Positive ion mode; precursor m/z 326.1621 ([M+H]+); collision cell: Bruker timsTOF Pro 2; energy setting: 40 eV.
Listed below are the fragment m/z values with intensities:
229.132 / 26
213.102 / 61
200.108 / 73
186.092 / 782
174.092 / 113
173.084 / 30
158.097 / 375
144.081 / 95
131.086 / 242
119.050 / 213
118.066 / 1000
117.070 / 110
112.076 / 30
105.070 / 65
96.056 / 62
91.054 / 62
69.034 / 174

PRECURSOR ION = C17H20N5O2+
FORMULA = C17H19N5O2
GROUPS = amide; benzene ring
NAME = N-{2-[2-(4-methylphenyl)-1,3-oxazol-4-yl]ethyl}-2-(1H-1,2,4-triazol-1-yl)propanamide
SMILES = Cc1ccc(-c2nc(CCNC(=O)C(C)n3cncn3)co2)cc1
